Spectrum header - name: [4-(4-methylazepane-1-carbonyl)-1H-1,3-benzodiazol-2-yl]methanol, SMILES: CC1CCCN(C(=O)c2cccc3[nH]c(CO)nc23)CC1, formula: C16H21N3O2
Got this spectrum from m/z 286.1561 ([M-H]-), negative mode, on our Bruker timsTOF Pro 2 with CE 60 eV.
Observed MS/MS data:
dominant [> 30 %]	116.038, 117.046
intermediate [5–30 %]	115.031, 130.054, 170.035, 172.051, 240.114, 256.144
Collision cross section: 180.6
